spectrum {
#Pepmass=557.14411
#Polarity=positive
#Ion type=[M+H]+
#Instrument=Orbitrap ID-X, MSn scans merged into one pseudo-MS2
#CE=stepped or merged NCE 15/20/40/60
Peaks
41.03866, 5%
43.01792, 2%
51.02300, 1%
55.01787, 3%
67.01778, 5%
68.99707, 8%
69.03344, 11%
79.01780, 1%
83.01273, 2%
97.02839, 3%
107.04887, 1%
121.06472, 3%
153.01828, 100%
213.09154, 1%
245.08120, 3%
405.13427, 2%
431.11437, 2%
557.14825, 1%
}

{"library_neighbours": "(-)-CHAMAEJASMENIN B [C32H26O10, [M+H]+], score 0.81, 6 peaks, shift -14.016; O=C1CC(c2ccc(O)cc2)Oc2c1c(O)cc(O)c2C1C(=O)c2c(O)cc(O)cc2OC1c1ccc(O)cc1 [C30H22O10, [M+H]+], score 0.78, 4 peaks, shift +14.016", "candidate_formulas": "C31H24O10 (-0.2 ppm), C26H24F4O9 (+2.1 ppm), C28H21F5N4OS (+2.2 ppm); 373 CHNOPSFCl formulas within 5 ppm", "formula": "C31H24O10", "np_class": "Shikimates and Phenylpropanoids / Flavonoids", "smiles": "COc1ccc(C2Oc3cc(O)cc(O)c3C(=O)C2C2C(=O)c3c(O)cc(O)cc3OC2c2ccc(O)cc2)cc1", "name": "Sikokianin C"}
